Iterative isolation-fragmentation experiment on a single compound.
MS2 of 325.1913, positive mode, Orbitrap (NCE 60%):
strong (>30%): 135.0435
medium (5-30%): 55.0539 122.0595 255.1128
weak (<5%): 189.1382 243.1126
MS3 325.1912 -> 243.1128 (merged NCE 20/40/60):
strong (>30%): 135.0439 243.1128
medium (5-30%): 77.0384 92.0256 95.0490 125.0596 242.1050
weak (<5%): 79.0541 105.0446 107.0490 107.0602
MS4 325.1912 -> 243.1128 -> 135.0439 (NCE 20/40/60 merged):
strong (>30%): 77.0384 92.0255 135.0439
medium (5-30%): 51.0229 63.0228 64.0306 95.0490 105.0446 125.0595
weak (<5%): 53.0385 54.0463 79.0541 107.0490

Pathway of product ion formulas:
C20H25N2O2+ -(C6H10)-> C14H15N2O2+ -(C6H8N2)-> C8H7O2+
1. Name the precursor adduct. [M+H]+
2. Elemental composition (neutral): C20H24N2O2
3. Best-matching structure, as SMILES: COc1ccc(C(=O)Nc2ccc(N3CCCCC3C)cc2)cc1
